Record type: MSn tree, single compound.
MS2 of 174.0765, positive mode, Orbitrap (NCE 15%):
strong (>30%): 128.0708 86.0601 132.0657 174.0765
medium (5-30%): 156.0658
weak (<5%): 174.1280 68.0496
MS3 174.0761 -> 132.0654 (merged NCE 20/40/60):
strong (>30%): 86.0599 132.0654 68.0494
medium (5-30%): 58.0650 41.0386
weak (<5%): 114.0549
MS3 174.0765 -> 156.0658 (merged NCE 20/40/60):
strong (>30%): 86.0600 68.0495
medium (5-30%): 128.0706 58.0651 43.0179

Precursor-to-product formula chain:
C7H12NO4+ -(C2H2O)-> C5H10NO3+
C7H12NO4+ -(H2O)-> C7H10NO3+
Q: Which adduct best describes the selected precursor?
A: [M+H]+
Q: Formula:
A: C7H11NO4
Q: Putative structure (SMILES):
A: C(C)(=O)N1CC(O)CC1C(=O)O
